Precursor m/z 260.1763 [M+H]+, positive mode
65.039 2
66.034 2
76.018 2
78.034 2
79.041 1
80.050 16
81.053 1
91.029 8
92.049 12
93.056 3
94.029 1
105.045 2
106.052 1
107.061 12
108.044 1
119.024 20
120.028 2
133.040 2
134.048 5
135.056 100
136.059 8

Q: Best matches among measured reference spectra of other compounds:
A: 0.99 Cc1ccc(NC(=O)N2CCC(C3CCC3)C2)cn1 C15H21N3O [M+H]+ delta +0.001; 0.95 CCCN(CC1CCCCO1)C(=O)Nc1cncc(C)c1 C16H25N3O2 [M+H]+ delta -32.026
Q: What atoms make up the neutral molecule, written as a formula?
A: C15H21N3O
Q: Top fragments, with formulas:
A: 135.056 C7H7N2O+; 134.048 C7H6N2O+; 119.024 C6H3N2O+; 107.061 C6H7N2+; 92.049 C6H6N+; 91.029 C5H3N2+; 80.050 C5H6N+
Q: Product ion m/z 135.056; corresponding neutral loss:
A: C8H15N
Q: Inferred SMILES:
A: Cc1ccc(NC(=O)N2CC(C3CCCC3)C2)cn1
Q: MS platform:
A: Bruker timsTOF Pro 2
Q: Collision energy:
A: 60 eV
Q: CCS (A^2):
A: 170.3
